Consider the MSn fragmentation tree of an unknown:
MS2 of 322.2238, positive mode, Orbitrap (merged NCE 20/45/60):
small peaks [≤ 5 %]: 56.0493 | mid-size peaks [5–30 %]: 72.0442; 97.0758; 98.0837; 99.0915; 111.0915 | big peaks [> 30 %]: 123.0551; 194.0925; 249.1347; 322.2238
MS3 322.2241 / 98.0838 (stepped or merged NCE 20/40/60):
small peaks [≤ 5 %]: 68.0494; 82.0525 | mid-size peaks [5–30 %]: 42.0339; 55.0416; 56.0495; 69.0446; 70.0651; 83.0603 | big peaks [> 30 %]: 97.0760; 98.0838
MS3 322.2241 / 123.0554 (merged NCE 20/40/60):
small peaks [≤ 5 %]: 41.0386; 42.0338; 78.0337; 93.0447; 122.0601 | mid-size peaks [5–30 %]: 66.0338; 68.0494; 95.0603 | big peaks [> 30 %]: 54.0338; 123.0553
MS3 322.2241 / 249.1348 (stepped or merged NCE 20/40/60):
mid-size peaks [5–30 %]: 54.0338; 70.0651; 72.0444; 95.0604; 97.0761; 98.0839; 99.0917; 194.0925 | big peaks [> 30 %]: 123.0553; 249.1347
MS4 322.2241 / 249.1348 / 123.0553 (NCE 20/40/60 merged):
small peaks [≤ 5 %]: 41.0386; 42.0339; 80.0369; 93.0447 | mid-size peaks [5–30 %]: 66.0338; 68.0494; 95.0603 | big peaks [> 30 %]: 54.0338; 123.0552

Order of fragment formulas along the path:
C16H28N5O2+, minus C11H18N3O2 gives C5H10N2+
C16H28N5O2+, minus C10H21N3O gives C6H7N2O+
C16H28N5O2+, minus C4H11N gives C12H17N4O2+, minus C6H10N2O gives C6H7N2O+
Precursor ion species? [M+H]+
Write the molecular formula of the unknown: C16H27N5O2
Structure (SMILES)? Cc1cc(C(=O)N2CCN(C)CC2)nn1CC(=O)NCC(C)C
